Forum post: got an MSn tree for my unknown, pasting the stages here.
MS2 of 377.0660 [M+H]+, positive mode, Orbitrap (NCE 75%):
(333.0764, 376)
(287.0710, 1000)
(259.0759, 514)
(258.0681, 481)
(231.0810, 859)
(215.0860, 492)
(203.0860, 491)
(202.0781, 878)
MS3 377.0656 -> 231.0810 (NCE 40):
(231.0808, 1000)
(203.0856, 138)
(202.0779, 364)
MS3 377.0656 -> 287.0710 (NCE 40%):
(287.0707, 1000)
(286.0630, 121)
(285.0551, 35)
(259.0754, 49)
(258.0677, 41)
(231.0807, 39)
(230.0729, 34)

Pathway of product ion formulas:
C21H13O7+ -(C2H2O4)-> C19H11O3+
Formula	C21H12O7
Class	1-benzopyrans
Name	5-Carboxyfluorescein
Smiles	O=C(O)c1ccc2c(c1)C(=O)OC21c2ccc(O)cc2Oc2cc(O)ccc21
